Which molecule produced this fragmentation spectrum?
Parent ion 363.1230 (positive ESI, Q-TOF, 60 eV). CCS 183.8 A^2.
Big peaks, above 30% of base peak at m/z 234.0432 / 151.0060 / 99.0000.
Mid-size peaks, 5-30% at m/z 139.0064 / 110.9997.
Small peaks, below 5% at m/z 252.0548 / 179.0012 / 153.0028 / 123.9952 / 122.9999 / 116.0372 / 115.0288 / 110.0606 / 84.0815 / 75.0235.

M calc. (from [M+H]+): 363.1230 - 1.0073 = 362.1157 Da
Against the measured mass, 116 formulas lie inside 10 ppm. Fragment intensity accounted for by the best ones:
C15H15F5N4O -2.4 ppm, 100%
C14H22N2O7S +2.6 ppm, 99%
C17H19ClN4O3 +3.2 ppm, 100%
C16H19N4O4P +3.7 ppm, 100%
Coverage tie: C17H19ClN4O3 and C15H15F5N4O. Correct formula C17H19ClN4O3, mass error +3.2 ppm, RDBE 10.
Going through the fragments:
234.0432 C11H9ClN3O+, loss of C6H11NO2
110.9997 C6H4Cl+, loss of C11H16N4O3
Give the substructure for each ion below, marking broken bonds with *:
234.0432 *C(=O)c1nc(CC)n(-c2ccccc2Cl)n1
110.9997 *c1ccccc1Cl
The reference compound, CCc1nc(C(=O)N2CCCCC2C(=O)O)nn1-c1ccccc1Cl, has the formula C17H19ClN4O3.
